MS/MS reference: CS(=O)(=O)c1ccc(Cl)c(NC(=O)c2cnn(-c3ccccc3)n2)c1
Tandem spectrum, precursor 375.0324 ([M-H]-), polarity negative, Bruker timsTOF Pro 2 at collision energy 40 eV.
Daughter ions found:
dominant (> 30 %): [92.0506 [C6H6N-],117.0458]
intermediate (5–30 %): [144.0566 [C8H6N3-]]
minor (≤ 5 %): [125.0042,144.0540,203.9889 [C7H7ClNO2S-]]
